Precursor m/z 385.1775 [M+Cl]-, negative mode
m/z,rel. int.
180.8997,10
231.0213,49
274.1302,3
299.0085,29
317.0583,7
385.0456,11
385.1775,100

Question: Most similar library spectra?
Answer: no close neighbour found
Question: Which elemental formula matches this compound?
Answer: C20H30O5
Question: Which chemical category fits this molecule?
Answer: Organoheterocyclic compounds > Lactones > Gamma butyrolactones
Question: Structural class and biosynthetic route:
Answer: Terpenoids > Diterpenoids > Labdane diterpenoids
Question: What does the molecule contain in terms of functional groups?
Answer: lactone; alcohol
Question: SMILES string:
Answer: C=C1CCC2C(C)(CO)C(O)CCC2(C)C1CC=C1C(=O)OCC1O
Question: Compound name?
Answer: Andrographolide
Question: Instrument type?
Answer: Orbitrap ID-X
Question: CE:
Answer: 15% (normalized)
